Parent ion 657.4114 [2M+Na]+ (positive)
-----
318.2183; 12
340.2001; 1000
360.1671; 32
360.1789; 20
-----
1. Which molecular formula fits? C18H27N3O2
2. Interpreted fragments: 340.2001 C18H27N3NaO2+
3. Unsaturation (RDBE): 7
4. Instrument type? Bruker timsTOF Pro 2
5. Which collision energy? stepped 20/40/60 eV
6. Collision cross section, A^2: 256.7
